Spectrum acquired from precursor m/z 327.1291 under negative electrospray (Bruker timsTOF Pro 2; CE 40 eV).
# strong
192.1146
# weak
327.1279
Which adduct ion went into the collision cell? [M-H]-. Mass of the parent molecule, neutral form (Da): 328.1358. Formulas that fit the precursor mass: C17H20N4OS (+1.8 ppm), C22H17FN2 (-3.7 ppm), C16H25ClN2OS (-3.8 ppm); 49 CHNOPSFCl formulas within 10 ppm. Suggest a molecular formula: C17H20N4OS. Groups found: urea, benzene ring, pyrrolidine. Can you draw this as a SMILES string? O=C(Nc1nc(-c2ccccc2)ns1)N1CC2CCCCC2C1. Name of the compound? N-(3-phenyl-1,2,4-thiadiazol-5-yl)-octahydro-1H-isoindole-2-carboxamide.
